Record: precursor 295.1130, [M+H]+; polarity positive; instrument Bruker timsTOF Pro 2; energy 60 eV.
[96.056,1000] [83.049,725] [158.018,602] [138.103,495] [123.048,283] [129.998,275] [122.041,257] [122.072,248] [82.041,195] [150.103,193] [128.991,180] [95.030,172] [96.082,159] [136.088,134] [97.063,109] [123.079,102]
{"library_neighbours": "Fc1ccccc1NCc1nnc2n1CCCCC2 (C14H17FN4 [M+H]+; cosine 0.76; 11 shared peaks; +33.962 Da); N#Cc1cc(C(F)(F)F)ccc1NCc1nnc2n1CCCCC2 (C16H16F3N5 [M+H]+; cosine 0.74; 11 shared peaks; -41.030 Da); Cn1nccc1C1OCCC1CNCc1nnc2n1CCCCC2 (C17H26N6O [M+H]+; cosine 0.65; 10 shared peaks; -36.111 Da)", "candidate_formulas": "C19H15FO2 (+0.4 ppm), C14H16ClFN4 (+3.3 ppm), C22H14O (+4.3 ppm), C11H20ClFN4S (-8.2 ppm), C15H11FN6 (+9.5 ppm); 36 CHNOPSFCl formulas within 10 ppm", "formula": "C14H16ClFN4", "rdbe": "8", "groups": "aniline nitrogen; benzene ring; aryl fluoride; aryl chloride", "smiles": "c1(F)ccc(NCc2nnc3n2CCCCC3)cc1Cl"}
